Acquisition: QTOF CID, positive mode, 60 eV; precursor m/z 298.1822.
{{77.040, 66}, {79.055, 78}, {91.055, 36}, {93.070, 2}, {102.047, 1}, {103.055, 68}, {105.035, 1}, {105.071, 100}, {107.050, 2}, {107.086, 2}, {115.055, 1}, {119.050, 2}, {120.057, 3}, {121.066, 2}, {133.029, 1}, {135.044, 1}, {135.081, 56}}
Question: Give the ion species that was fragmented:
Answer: [M+H]+
Question: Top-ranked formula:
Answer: C16H24FNO3
Question: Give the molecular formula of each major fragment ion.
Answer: 105.071 C5H10FO+, 103.055 C5H8FO+, 91.055 C4H8FO+
Question: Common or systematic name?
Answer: [(2S,4S)-1-{[3-(ethoxymethyl)-4-methoxyphenyl]methyl}-4-fluoropyrrolidin-2-yl]methanol
Question: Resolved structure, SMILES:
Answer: C(c1ccc(OC)c(COCC)c1)N1CC(F)CC1CO
